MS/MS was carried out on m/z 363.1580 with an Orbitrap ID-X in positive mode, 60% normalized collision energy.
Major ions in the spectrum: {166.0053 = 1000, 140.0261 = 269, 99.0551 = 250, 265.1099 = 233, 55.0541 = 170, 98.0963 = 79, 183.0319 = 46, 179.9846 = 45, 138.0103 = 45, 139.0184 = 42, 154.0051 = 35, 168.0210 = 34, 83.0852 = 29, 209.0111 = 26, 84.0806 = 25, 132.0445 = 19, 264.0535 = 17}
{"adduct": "[M+H]+", "neutral_mass": "362.1510", "formula": "C18H23ClN4O2", "rdbe": "9", "smiles": "C(Nc1ccc(C(=O)N2CCCCC2C)c(Cl)c1)c1nnc(CC)o1"}
